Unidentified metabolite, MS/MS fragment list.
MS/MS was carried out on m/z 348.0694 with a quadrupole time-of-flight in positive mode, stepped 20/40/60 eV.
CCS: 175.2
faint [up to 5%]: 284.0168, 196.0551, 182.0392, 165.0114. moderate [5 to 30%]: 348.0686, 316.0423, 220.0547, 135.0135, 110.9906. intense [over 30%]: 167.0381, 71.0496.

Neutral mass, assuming [M+H]+: 348.0694 - 1.0073 = 347.0621 Da.
A 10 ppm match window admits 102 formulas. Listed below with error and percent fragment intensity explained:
C13H13N7OS2 -0.5 ppm, 100%
C14H19Cl2N3OS -1.3 ppm, 100%
C10H14N5O7P -2.8 ppm, 100%
C12H17N3O5S2 +3.3 ppm, 100%
Although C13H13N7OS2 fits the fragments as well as C12H17N3O5S2 does, the formula is C12H17N3O5S2 (+3.3 ppm, RDBE 6).
What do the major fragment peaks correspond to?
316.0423 C11H14N3O4S2+, loss of methanol (CH4O)
284.0168 C10H10N3O3S2+, loss of C2H8O2
167.0381 C5H11O4S+, loss of C7H7N3OS
71.0496 C4H7O+, loss of C8H11N3O4S2
Annotated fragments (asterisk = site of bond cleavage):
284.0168 *CC(*)CS(=O)(=O)NCc1noc(-c2cccs2)n1
167.0381 *S(=O)(=O)CC(COC)OC
Record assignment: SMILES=O=S(=O)(CC(COC)OC)NCc1noc(-c2cccs2)n1; formula=C12H17N3O5S2
